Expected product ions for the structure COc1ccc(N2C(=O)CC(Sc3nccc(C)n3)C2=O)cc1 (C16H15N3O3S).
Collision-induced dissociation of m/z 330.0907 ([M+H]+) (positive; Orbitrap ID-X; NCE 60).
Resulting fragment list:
dominant (above 30% of base peak): m/z 127.0320 [C5H7N2S+]
intermediate (5-30%): m/z 68.0491; 110.0055 [C5H4NS+]; 111.0548; 122.0596 [C7H8NO+]; 158.0596; 161.0467 [C9H7NO2+]; 162.0546 [C9H8NO2+]; 176.0703 [C10H10NO2+]; 204.0652 [C11H10NO3+]
minor (below 5%): m/z 95.0487 [C6H7O+]; 133.0518 [C8H7NO+]; 151.0321 [C7H7N2S+]; 179.0270 [C8H7N2OS+]
